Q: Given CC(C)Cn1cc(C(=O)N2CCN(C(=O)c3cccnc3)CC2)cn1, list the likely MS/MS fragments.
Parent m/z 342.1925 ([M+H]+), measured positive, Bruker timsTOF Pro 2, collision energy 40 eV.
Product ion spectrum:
dominant: 95.0242 [C4H3N2O+]; 151.0873 [C8H11N2O+]
intermediate: 106.0289 [C6H4NO+]
minor: 78.0340 [C5H4N+]
